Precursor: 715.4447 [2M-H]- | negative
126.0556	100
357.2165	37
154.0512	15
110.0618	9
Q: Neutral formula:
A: C21H30N2O3
Q: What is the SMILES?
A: Cc1ccc(CCC2CCN(C(=O)CN3CCCC3C(=O)O)CC2)cc1
Q: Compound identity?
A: 1-(2-{4-[2-(4-methylphenyl)ethyl]piperidin-1-yl}-2-oxoethyl)pyrrolidine-2-carboxylic acid
Q: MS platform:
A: Bruker timsTOF Pro 2
Q: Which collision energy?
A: 60 eV
Q: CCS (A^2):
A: 271.3
